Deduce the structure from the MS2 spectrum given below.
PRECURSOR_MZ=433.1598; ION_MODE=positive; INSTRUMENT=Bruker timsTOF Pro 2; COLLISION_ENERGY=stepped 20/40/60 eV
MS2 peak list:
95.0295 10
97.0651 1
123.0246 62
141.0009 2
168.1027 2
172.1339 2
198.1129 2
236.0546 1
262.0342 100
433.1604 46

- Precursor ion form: [M+H]+
- What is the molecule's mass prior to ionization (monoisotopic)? 432.1519
- Deduce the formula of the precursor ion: C22H26FN2O4S+
- Peak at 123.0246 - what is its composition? C7H4FO+
- State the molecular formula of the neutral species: C22H25FN2O4S
- Identify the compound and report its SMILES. Cc1cc(NC(=O)c2cccc(F)c2)sc1C(=O)N1CC(C)OC2(CCOCC2)C1
